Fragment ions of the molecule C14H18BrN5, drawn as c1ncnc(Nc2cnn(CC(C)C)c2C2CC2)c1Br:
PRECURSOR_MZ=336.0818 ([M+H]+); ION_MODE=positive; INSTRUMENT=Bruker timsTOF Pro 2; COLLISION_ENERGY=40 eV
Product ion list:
Ion m/z: 146.0723, 157.0634, 158.0712, 172.0870, 173.0831, 173.9666, 185.9672, 186.0777, 200.0933, 214.1340, 238.9800, 242.1399, 256.1549, 257.1595, 280.0198, 336.0820
rel. int.: 27, 19, 37, 21, 63, 50, 24, 40, 100, 25, 20, 35, 19, 19, 87, 56
label: -, -, -, -, -, C4H5BrN3+, -, -, C10H10N5+, -, C7H6BrN5+, C13H16N5+, C14H18N5+, -, C10H11BrN5+, C14H19BrN5+
